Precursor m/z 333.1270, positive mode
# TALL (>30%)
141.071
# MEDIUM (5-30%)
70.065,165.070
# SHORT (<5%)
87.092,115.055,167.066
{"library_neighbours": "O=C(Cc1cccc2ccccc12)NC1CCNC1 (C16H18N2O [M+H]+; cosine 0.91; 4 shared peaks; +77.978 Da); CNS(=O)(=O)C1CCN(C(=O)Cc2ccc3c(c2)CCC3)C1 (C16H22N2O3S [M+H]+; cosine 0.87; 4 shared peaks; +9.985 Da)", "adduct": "[M+H]+", "formula": "C17H20N2O3S", "rdbe": "9", "smiles": "CS(=O)(=O)NC1CCN(C(=O)Cc2cccc3ccccc23)C1", "instrument": "Bruker timsTOF Pro 2", "collision_energy": "40 eV", "ccs": "174.9"}
